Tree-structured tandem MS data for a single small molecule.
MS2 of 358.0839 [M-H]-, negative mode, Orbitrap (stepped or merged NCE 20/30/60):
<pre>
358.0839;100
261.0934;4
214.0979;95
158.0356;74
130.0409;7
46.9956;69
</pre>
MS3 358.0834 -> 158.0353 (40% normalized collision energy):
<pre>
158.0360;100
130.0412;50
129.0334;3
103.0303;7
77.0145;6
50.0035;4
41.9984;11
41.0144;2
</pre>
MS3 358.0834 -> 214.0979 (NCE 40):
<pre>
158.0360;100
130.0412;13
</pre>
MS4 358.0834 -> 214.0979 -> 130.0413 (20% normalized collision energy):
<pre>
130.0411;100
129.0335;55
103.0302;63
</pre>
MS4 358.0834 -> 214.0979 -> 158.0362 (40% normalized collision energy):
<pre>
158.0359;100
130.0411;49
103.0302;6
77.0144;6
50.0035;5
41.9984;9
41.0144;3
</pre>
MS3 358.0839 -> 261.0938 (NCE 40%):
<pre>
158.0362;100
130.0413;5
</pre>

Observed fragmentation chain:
C15H15F3N3O2S- -(C7H11F3OS)-> C8H4N3O-
C15H15F3N3O2S- -(C3H3F3OS)-> C12H12N3O- -(C5H8O)-> C7H4N3-
C15H15F3N3O2S- -(C3H3F3OS)-> C12H12N3O- -(C4H8)-> C8H4N3O-
C15H15F3N3O2S- -(C2F3O)-> C13H15N3OS-
{"formula": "C15H16F3N3O2S", "smiles": "CSCC(C)(C)C(=O)Nc1ccc(-c2noc(C(F)(F)F)n2)cc1"}
